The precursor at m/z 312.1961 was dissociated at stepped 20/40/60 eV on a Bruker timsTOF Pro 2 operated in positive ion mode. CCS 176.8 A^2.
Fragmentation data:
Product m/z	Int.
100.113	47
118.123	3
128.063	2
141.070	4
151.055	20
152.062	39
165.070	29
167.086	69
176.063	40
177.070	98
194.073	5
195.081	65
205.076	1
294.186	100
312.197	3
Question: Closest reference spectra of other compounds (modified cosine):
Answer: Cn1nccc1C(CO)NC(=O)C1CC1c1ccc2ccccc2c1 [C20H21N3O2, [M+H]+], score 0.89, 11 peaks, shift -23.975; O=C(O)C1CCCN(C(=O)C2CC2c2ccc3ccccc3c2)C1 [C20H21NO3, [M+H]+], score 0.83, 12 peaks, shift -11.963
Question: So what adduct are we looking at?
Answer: [M+H]+
Question: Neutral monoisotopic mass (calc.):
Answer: 311.1885
Question: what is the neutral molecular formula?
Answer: C20H25NO2
Question: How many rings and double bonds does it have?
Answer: 9
Question: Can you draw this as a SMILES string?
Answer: CCN(CC(C)(C)O)C(=O)C1CC1c1cccc2ccccc12
Question: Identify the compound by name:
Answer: N-ethyl-N-(2-hydroxy-2-methylpropyl)-2-(naphthalen-1-yl)cyclopropane-1-carboxamide
